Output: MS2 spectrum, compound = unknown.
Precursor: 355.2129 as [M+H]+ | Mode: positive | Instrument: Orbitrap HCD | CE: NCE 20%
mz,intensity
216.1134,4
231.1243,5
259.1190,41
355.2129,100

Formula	C20H26N4O2
Smiles	C1CCC2CC2C1C(=O)N1CCC2(C1)CN(c1ncc3c(n1)COC3)C2
